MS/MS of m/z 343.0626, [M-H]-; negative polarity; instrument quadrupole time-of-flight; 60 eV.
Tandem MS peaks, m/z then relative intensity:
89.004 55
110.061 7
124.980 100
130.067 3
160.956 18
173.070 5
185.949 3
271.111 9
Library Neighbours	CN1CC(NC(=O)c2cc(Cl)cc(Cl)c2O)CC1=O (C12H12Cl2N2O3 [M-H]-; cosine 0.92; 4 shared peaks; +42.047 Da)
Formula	C15H18Cl2N2O3
Precursor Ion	C15H17Cl2N2O3-
Fragments	160.956 C6H3Cl2O-; 124.980 C6H2ClO-; 89.004 C6HO-
Smiles	CN(C)C(=O)C1CCCN(C(=O)c2c(O)cc(Cl)cc2Cl)C1
